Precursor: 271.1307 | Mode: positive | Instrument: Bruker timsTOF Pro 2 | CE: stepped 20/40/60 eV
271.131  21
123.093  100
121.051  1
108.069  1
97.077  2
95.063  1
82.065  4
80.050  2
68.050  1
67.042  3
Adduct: [M+H]+
Formula: C13H14N6O
Smiles: Cc1n[nH]c(C)c1C(C)c1nc(-c2cnccn2)no1
Name: 2-{5-[1-(3,5-dimethyl-1H-pyrazol-4-yl)ethyl]-1,2,4-oxadiazol-3-yl}pyrazine
